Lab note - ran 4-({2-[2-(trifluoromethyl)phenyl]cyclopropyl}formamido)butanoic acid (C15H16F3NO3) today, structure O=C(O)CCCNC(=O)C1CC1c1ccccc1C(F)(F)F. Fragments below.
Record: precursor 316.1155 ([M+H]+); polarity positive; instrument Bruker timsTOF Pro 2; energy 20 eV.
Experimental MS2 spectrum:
86.0601|0.05,
104.0710|0.03,
143.0498|0.03,
163.0561|0.05,
191.0512|0.03,
193.0468|0.11,
213.0533|1.00,
316.1164|0.05
